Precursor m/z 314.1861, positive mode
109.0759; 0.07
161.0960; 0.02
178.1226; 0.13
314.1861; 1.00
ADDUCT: [M+H]+
NEUTRAL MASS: 313.1790
FORMULA: C18H23N3O2
FRAGMENTS: 178.1226 C11H16NO+; 109.0759 C6H9N2+
GROUPS: amide; methoxy; benzene ring; pyrrolidine; pyrazole
SMILES: COc1ccc(C2CCN(C(=O)Cc3c(C)n[nH]c3C)C2)cc1
INSTRUMENT: Orbitrap ID-X
COLLISION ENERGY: NCE 20
